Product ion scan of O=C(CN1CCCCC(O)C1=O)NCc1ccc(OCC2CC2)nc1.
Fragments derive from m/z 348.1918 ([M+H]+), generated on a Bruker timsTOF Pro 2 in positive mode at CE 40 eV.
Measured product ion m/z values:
high (above 30% of base peak): 108.0453 [C6H6NO+]; 114.0922 [C6H12NO+]; 142.0869 [C7H12NO2+]; 170.0819 [C8H12NO3+]
mid (5-30%): 85.0657 [C5H9O+]; 162.0929 [C10H12NO+]
low (below 5%): 80.0502 [C5H6N+]; 98.0969 [C6H12N+]
CCS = 182.2
